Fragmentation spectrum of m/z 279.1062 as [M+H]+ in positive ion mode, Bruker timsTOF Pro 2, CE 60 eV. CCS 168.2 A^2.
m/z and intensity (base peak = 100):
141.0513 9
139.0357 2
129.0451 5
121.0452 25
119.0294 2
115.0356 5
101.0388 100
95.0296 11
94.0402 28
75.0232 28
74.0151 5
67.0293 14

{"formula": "C13H12F2N4O", "smiles": "c1cnc(C(=O)NC(C)c2ccc(F)cc2F)c(N)n1"}
